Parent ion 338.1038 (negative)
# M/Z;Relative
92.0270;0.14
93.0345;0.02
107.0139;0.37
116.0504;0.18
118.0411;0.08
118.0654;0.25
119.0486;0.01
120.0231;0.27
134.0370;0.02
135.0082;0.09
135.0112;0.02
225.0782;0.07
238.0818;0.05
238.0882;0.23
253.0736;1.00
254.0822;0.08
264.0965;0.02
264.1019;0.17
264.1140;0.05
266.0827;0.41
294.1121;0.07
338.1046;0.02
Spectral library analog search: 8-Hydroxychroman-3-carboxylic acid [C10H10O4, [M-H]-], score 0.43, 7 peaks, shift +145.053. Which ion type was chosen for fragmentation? [M-H]-. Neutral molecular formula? C19H17NO5. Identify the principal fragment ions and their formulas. 266.0827 C16H12NO3-, 264.1019 C17H14NO2-, 253.0736 C15H11NO3-, 238.0882 C15H12NO2-, 120.0231 C7H4O2-, 118.0654 C8H8N-, 116.0504 C8H6N-, 107.0139 C6H3O2-. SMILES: O=C(O)c1ccc2c(c1)CCN2C(=O)c1ccc2c(c1)OCCCO2. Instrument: Bruker timsTOF Pro 2. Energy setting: 40 eV. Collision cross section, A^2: 189.1.
